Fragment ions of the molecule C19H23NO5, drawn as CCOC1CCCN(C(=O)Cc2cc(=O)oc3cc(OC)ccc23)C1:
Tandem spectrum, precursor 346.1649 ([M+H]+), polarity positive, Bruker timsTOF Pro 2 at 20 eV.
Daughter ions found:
strong (>30%): 84.081 300.123 346.165
medium (5-30%): 110.061 128.071 130.123 156.102 217.050 229.050 258.077
weak (<5%): 256.133
